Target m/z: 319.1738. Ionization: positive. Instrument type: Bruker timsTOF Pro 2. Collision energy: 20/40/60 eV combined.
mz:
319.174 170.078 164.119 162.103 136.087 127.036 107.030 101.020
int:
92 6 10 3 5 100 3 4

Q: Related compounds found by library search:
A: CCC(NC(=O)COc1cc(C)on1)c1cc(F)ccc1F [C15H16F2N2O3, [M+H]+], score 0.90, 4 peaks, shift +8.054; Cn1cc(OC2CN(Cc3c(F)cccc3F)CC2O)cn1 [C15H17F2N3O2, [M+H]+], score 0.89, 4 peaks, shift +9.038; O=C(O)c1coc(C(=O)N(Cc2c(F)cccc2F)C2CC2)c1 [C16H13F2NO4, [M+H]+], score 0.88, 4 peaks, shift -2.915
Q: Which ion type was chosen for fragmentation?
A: [M+H]+
Q: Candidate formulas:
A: C12H26N6S2 (+1.5 ppm), C17H20F2N4 (+2.9 ppm), C11H22F4N4O2 (-4.3 ppm), C11H23ClN8O (-5.7 ppm), C12H26F3N2O2P (-5.9 ppm); 27 CHNOPSFCl formulas within 10 ppm
Q: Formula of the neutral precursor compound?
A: C17H20F2N4
Q: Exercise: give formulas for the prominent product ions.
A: 170.078 C9H10F2N+; 164.119 C9H14N3+; 162.103 C9H12N3+; 136.087 C7H10N3+; 127.036 C7H5F2+
Q: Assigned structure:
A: c1(C2CCCN(Cc3ccc(F)c(F)c3)C2)nncn1C1CC1
